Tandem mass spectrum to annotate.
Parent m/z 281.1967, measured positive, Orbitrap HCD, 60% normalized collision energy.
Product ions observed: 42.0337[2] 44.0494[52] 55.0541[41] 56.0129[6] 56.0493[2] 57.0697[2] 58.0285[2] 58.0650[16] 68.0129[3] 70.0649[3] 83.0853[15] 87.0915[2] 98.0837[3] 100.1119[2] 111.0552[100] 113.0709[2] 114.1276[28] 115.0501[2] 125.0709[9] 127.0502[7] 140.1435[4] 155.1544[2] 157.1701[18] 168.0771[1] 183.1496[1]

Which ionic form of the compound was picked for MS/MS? [M+H]+. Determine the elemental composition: C14H24N4O2. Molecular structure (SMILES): CC(C)CC1CN(C)CCN1C(=O)Cc1nonc1C.
